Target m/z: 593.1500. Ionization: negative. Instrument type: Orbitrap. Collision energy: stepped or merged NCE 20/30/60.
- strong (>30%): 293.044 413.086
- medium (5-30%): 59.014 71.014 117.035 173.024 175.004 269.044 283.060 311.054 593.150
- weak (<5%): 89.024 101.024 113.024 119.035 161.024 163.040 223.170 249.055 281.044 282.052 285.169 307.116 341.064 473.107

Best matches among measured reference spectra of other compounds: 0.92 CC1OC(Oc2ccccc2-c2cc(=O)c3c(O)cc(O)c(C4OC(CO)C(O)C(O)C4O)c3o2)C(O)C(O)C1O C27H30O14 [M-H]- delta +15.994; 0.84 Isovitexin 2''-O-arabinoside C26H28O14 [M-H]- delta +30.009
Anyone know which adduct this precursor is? [M-H]-
Formula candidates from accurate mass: C24H28ClFN8O5S (-0.5 ppm), C23H26ClF2N10O3P (-1.8 ppm), C21H34ClF6O8P (-1.9 ppm), C27H30O15 (-2.0 ppm), C39H25F2O2P (+2.1 ppm); 448 CHNOPSFCl formulas within 5 ppm
Identify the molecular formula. C27H30O15
Fragment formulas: 413.086 C21H17O9-; 311.054 C17H11O6-; 293.044 C17H9O5-; 283.060 C16H11O5-; 175.004 C9H3O4-; 173.024 C10H5O3-; 71.014 C3H3O2-; 59.014 C2H3O2-
To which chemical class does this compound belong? Flavonoid glycosides
npclassifier: Shikimates and Phenylpropanoids / Flavonoids
Structure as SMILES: O=c1cc(-c2ccc(O)cc2)oc2c(C3OC(CO)C(O)C(O)C3OC3OC(CO)C(O)C(O)C3O)c(O)cc(O)c12
Taxonomic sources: Cannabis sativa, Trollius ledebouri, Adonis aleppica
